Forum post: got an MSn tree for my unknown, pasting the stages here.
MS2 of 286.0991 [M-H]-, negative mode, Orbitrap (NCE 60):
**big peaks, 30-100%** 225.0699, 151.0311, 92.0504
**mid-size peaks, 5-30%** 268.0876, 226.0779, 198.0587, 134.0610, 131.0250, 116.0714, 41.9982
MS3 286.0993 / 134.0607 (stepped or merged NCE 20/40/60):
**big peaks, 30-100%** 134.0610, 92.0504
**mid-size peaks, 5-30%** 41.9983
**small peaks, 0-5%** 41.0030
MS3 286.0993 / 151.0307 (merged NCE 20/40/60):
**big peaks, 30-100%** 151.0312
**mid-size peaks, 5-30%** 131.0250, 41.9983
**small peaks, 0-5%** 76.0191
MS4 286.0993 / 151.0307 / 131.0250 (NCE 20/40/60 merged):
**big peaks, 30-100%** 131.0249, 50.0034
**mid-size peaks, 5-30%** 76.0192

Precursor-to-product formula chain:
C15H13FN3O2-, minus C7H5FN2O gives C8H8NO-
Q: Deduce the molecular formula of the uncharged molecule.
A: C15H14FN3O2
Q: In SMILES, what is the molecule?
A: CC(=O)Nc1ccc(C(=O)Nc2ccc(F)cc2N)cc1
